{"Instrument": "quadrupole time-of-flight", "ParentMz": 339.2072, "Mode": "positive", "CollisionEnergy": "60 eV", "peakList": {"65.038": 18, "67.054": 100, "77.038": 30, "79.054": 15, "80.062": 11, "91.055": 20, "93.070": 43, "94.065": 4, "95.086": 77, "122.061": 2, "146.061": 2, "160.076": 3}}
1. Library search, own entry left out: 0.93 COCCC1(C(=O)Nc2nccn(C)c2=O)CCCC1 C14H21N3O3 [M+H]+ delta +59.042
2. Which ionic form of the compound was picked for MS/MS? [M+H]+
3. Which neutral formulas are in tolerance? C21H26N2O2 (+1.5 ppm), C13H31ClN6S (-6.0 ppm), C10H26N8O5 (-8.0 ppm); 31 CHNOPSFCl formulas within 10 ppm
4. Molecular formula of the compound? C21H26N2O2
5. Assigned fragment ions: 95.086 C7H11+, 93.070 C7H9+, 91.055 C7H7+, 77.038 C6H5+, 67.054 C5H7+
6. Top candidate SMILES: C=CCC1(C(=O)N2CCC(c3nc4cccc(C)c4o3)CC2)CCC1
7. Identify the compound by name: 7-methyl-2-{1-[1-(prop-2-en-1-yl)cyclobutanecarbonyl]piperidin-4-yl}-1,3-benzoxazole
